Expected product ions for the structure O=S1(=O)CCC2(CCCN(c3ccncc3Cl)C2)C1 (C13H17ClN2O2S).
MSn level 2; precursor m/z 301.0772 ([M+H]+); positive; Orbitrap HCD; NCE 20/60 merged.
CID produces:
S above 30% of base peak:
129.021,209.084,301.077
M 5-30%:
67.054,96.081,114.011,141.021,173.107
W below 5%:
79.054,81.070,113.003,127.018,133.076,142.029,145.076,155.037
